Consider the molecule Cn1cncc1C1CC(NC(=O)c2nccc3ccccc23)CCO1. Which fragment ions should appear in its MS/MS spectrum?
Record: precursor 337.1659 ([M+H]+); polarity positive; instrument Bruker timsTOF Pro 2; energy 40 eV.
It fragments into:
83.0497 0.06 [C5H7O+]
83.0609 0.12 [C4H7N2+]
106.0652 0.12 [C7H8N+]
109.0764 0.23 [C6H9N2+]
128.0499 0.88 [C9H6N+]
130.0653 0.08 [C9H8N+]
135.0922 0.68 [C8H11N2+]
137.1074 0.07 [C8H13N2+]
147.0919 0.13 [C9H11N2+]
156.0450 0.29 [C10H6NO+]
165.1027 0.45 [C9H13N2O+]
174.0554 0.06
199.0871 0.10 [C12H11N2O+]
208.1087 1.00 [C10H14N3O2+]
211.0874 0.10 [C13H11N2O+]
229.0986 0.17 [C13H13N2O2+]
Ion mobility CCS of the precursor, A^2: 188.2
